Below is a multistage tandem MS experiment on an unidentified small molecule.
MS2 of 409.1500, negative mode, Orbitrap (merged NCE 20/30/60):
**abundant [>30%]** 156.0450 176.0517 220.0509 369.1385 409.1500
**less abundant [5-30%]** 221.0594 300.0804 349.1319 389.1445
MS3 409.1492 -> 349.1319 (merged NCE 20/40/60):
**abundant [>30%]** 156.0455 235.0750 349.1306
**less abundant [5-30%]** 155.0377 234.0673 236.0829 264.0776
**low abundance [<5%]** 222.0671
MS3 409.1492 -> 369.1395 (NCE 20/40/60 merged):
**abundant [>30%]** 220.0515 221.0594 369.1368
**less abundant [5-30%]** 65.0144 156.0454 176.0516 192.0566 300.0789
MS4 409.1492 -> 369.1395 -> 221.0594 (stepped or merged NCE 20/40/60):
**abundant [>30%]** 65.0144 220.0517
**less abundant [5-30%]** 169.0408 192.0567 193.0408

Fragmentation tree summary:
C19H20F3N4O3- -(F3H3)-> C19H17N4O3-
C19H20F3N4O3- -(F2H2)-> C19H18FN4O3- -(C6H11FNO2)-> C13H7N3O-
{"adduct": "[M-H]-", "formula": "C19H21F3N4O3", "smiles": "O=C(Nc1ccn(CC(=O)N2CCOCC2)n1)c1ccccc1CCC(F)(F)F"}
